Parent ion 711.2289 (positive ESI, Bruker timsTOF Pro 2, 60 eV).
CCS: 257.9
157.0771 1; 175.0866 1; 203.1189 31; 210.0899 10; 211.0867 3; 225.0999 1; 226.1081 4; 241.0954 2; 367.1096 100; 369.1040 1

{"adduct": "[2M+Na]+", "formula": "C18H20N2O3S", "smiles": "NC1CCN(C(=O)c2ccccc2CS(=O)(=O)c2ccccc2)C1"}
